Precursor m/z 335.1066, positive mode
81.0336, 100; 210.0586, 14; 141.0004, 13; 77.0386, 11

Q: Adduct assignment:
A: [M+H]+
Q: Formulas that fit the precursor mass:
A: C16H18N2O4S (+1.8 ppm), C12H25F2O2PS2 (-2.5 ppm), C14H21ClFN2O2P (-6.0 ppm); 88 CHNOPSFCl formulas within 10 ppm
Q: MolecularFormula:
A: C16H18N2O4S
Q: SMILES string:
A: c1ccccc1S(=O)(=O)N1CCCC1C(=O)NCc1ccco1
Q: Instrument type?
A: Bruker timsTOF Pro 2
Q: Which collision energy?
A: 40 eV
Q: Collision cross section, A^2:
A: 173.4
